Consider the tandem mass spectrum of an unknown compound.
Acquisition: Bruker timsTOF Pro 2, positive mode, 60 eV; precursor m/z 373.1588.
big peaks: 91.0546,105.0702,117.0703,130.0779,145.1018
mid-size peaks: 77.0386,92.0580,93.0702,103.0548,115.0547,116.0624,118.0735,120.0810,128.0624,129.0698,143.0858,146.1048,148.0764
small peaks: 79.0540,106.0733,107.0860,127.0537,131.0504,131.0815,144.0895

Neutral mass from [M+H]+: 373.1588 - 1.0073 = 372.1515 Da.
Accurate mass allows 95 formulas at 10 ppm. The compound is C20H24N2O3S (+2.0 ppm, 10 rings plus double bonds).
Sub-formulas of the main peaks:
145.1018 C11H13+, loss of C9H12N2O3S
130.0779 C10H10+, loss of C10H15N2O3S
117.0703 C9H9+, loss of C11H16N2O3S
105.0702 C8H9+, loss of C12H16N2O3S
91.0546 C7H7+, loss of C13H18N2O3S; benzyl/tropylium
Confirmed: C1(NC(=O)c2cc(S(N)(=O)=O)cc(C)c2C)CC(C)(C)c2ccccc21 (C20H24N2O3S).
